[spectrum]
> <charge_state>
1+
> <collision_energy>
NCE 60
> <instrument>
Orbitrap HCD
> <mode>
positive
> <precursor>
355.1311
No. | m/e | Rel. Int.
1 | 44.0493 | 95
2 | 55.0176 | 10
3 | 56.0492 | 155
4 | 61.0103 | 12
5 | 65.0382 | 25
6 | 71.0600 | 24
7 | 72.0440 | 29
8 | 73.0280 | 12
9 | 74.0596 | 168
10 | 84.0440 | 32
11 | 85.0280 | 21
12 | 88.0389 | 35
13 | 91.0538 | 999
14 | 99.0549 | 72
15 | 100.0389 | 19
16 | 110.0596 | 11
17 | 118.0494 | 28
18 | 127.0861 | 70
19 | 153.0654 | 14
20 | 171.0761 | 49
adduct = [M+H]+
neutral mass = 354.1249
candidate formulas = C12H16ClFN10 (+1.8 ppm), C16H22N2O5S (-3.2 ppm), C12H18N8O3S (+4.4 ppm), C13H23ClF4O4 (+4.9 ppm); 45 CHNOPSFCl formulas within 5 ppm
formula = C16H22N2O5S
precursor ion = C16H23N2O5S+
fragments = 99.0549 C4H7N2O+, 91.0538 C7H7+, 74.0596 C3H8NO+, 56.0492 C3H6N+, 44.0493 C2H6N+
smiles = CSCCC(NC(=O)OCc1ccccc1)C(=O)NC(C)C(=O)O
